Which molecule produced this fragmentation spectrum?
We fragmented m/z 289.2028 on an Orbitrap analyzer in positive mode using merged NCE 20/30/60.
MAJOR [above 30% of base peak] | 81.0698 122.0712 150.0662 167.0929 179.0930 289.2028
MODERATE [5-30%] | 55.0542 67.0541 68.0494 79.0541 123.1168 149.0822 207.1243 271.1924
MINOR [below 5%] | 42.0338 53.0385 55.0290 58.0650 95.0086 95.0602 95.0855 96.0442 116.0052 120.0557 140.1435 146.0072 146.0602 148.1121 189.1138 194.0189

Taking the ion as [M+H]+, the neutral mass is 289.2028 - 1.0073 = 288.1955 Da.
Candidates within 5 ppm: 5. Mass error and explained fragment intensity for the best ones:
C16H24N4O +1.8 ppm, 98%
C13H25FN4O2 -2.2 ppm, 31%
C16H32S2 +3.4 ppm, 46%
A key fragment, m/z 122.0712, matches C6H8N3+ derived from C16H24N4O and has no counterpart in C16H32S2.
Scoring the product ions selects C16H24N4O (mass error +1.8 ppm, RDBE 7).
Product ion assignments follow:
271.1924 C16H23N4+, loss of water (H2O)
179.0930 C8H11N4O+, loss of C8H14
167.0929 C7H11N4O+, loss of C9H14
150.0662 C7H8N3O+, loss of C9H17N
149.0822 C7H9N4+, loss of C9H16O
123.1168 C9H15+, loss of C7H10N4O
122.0712 C6H8N3+, loss of C10H17NO
81.0698 C6H9+, loss of C10H16N4O
67.0541 C5H7+, loss of C11H18N4O
Substructures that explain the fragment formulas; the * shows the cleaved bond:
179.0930 *C(*)NC(=O)C1CCCn2ncnc21
167.0929 *NC(=O)C1CCCn2ncnc21
150.0662 *C(=O)C1CCCn2ncnc21
123.1168 *C1CC1C1CCCCC1
Formula C16H24N4O - structure O=C(NC1CC1C1CCCCC1)C1CCCn2ncnc21.
